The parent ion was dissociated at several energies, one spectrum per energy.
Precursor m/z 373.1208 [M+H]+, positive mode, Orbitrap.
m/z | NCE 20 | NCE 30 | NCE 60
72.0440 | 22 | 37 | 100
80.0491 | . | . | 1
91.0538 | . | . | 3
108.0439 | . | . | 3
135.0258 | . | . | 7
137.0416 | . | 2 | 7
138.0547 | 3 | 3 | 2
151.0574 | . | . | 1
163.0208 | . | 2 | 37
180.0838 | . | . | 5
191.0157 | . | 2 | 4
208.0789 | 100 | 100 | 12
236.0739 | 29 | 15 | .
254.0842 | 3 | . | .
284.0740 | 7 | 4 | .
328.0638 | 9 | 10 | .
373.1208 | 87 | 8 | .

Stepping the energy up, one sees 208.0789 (C11H14NOS+) lose its lead to 72.0440 (C3H6NO+).
1. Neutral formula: C19H20N2O4S
2. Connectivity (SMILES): CN(C)C(=O)c1cc2c(s1)CCC(C(=O)Nc1ccc3c(c1)OCO3)C2
3. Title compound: N5-(2H-1,3-BENZODIOXOL-5-YL)-N2,N2-DIMETHYL-4,5,6,7-TETRAHYDRO-1-BENZOTHIOPHENE-2,5-DICARBOXAMIDE
